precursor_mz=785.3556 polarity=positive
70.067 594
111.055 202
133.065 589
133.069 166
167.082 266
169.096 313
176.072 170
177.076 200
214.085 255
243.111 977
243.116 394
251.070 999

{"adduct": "[2M+H]+", "formula": "C23H24N2O4", "fragments": "251.070 C16H11O3+, 243.111 C14H15N2O2+, 70.067 C4H8N+", "diagnostic_ions": "70.067 = pyrrolinium (proline/pyrrolidine immonium)", "groups": "amide, benzene ring, pyrrolidine, furan", "smiles": "CCC(=O)N1CCC(NC(=O)c2oc3ccccc3c2COc2ccccc2)C1", "name": "3-(phenoxymethyl)-N-(1-propanoylpyrrolidin-3-yl)-1-benzofuran-2-carboxamide", "instrument": "Bruker timsTOF Pro 2", "collision_energy": "60 eV", "ccs": "256.8"}
